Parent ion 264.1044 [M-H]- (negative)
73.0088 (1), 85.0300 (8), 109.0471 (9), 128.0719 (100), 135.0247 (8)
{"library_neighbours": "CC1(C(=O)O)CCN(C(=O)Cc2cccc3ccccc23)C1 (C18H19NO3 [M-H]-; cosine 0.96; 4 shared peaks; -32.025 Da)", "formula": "C14H16FNO3", "fragments": "135.0247 C8H4FO-, 128.0719 C6H10NO2-, 109.0471 C7H6F-, 85.0300 C4H5O2-", "name": "1-[2-(4-fluorophenyl)acetyl]-3-methylpyrrolidine-3-carboxylic acid", "smiles": "Fc1ccc(CC(=O)N2CCC(C)(C(=O)O)C2)cc1", "instrument": "Bruker timsTOF Pro 2", "collision_energy": "60 eV", "ccs": "164.1"}
